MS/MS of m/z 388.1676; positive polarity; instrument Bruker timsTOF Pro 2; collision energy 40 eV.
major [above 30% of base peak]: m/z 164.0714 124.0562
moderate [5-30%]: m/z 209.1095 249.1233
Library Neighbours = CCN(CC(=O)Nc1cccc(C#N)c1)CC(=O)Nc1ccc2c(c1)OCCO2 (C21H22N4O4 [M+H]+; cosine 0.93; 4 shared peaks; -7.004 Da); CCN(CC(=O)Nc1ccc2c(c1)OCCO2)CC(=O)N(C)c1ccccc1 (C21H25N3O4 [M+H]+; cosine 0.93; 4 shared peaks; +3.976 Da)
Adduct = [M+H]+
Candidate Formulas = C20H22FN3O4 (+2.3 ppm), C14H23FN7O3P (+5.0 ppm), C17H24ClF2N5O (-8.8 ppm), C10H26ClN9O3S (+9.1 ppm), C16H25N3O8 (-9.9 ppm); 99 CHNOPSFCl formulas within 10 ppm
Formula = C20H22FN3O4
Precursor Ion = C20H23FN3O4+
Fragments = 249.1233 C13H17N2O3+; 209.1095 C11H14FN2O+; 124.0562 C7H7FN+
Smiles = CCN(CC(=O)Nc1ccc(F)cc1)CC(=O)Nc1ccc2c(c1)OCCO2
